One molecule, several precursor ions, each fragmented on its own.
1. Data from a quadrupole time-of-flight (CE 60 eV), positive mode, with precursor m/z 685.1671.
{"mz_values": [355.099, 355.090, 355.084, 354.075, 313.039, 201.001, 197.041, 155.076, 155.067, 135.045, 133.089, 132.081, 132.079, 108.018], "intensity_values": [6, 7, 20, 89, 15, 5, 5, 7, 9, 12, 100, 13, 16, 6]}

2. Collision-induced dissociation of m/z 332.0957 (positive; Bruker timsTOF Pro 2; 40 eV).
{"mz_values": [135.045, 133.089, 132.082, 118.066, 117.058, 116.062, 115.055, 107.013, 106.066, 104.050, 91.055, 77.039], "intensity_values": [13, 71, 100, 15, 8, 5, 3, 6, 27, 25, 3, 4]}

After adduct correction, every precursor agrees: 331.0889 from 685.1671 as [2M+Na]+, 331.0884 from 332.0957 as [M+H]+.
Question: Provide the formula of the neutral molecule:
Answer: C17H17NO4S
Question: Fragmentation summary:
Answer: from the [2M+Na]+ precursor, 135.045 C8H7O2+, 133.089 C9H11N+, 132.081 C9H10N+
Question: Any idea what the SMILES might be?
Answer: C=CCN(c1ccccc1)S(=O)(=O)c1ccc2c(c1)OCCO2
